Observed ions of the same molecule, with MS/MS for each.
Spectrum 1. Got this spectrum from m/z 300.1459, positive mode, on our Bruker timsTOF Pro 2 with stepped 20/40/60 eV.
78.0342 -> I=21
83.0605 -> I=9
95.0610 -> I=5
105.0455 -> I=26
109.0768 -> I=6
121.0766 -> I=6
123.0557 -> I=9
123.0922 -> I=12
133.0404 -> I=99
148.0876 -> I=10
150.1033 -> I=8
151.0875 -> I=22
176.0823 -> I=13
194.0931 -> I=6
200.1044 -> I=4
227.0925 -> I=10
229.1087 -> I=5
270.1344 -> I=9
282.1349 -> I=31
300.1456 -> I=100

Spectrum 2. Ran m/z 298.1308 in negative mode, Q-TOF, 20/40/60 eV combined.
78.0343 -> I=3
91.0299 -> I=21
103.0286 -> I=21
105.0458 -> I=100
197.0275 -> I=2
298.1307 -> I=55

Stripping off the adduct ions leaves 299.1386 from 300.1459 as [M+H]+, 299.1381 from 298.1308 as [M-H]-.
{"formula": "C15H17N5O2", "fragments": "from the [M-H]- precursor, 105.0458 C6H5N2-; 103.0286 C6H3N2-; 91.0299 C5H3N2-; 78.0343 C5H4N-", "smiles": "Cn1cc(C#N)cc1C(=O)NC1CCOC1c1nccn1C"}
